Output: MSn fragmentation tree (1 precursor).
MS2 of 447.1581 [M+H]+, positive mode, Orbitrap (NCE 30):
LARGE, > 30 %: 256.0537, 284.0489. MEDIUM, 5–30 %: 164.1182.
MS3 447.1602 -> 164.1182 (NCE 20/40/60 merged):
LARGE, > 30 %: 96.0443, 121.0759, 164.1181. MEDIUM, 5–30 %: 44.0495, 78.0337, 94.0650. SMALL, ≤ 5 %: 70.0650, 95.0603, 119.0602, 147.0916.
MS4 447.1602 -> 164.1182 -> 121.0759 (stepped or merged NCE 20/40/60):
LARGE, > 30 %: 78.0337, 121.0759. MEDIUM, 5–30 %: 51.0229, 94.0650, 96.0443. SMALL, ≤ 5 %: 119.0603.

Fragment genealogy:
C23H23N6O2S+ -(C14H9N3O2S)-> C9H14N3+ -(C2H5N)-> C7H9N2+
FORMULA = C23H22N6O2S
SMILES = Cc1nn(CC(=O)N2CCN(c3ccccn3)CC2)c(=O)c2nc(-c3ccccc3)sc12
NAME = 7-METHYL-5-{2-OXO-2-[4-(PYRIDIN-2-YL)PIPERAZIN-1-YL]ETHYL}-2-PHENYL-4H,5H-[1,3]THIAZOLO[4,5-D]PYRIDAZIN-4-ONE
